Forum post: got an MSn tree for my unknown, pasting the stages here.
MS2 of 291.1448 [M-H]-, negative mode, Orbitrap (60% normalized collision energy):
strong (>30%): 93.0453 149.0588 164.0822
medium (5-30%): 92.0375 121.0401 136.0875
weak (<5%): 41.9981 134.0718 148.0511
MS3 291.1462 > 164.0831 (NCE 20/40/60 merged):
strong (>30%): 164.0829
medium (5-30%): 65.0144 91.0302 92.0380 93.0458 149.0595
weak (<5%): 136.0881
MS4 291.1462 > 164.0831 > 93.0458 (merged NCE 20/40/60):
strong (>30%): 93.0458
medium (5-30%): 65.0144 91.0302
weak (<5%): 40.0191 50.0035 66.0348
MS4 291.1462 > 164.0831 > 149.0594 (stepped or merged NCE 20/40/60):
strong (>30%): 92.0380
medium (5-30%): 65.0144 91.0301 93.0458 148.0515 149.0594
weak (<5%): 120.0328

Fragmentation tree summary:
C14H19N4O3- -(C6H9NO2)-> C8H10N3O- -(C3H5NO)-> C5H5N2-
C14H19N4O3- -(C6H9NO2)-> C8H10N3O- -(CH3)-> C7H7N3O-
Question: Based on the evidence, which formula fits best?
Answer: C14H20N4O3
Question: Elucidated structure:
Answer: CN(C)C(=O)c1cc(NC(=O)NC2(C)CCOC2)ccn1
